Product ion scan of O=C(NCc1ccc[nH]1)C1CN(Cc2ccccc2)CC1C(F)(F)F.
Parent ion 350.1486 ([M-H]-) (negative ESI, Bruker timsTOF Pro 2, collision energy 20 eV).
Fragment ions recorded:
                MZ  RelativeIntensity
=====================================
           112.020                 25
           211.088                 16
           231.094                100
           251.101                 97
           271.106                  7
           330.142                  2
           350.148                  6
